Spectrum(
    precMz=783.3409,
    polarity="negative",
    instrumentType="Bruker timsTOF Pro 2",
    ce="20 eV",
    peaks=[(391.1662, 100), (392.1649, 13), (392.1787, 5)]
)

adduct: [2M-H]-
formula: C23H24N2O4
precursor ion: C46H47N4O8-
fragments: 391.1662 C23H23N2O4-
